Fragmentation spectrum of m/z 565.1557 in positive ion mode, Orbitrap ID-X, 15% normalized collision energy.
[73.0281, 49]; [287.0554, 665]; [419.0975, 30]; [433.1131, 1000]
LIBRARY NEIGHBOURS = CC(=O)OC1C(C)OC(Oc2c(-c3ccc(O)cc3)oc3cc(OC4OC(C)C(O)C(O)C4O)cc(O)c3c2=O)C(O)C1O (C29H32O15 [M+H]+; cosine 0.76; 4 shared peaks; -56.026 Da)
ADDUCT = [M+H]+
FORMULA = C26H28O14
PRECURSOR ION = C26H29O14+
FRAGMENTS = 433.1131 C21H21O10+, 419.0975 C20H19O10+, 287.0554 C15H11O6+, 73.0281 C3H5O2+
CLASS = Flavonoids / Flavonoid glycosides
SMILES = CC1OC(Oc2cc(O)c3c(=O)c(OC4OCC(O)C(O)C4O)c(-c4ccc(O)cc4)oc3c2)C(O)C(O)C1O
NAME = Kaenpferol 3-xyloside 7-rhamnoside
MAIN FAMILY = Fabaceae
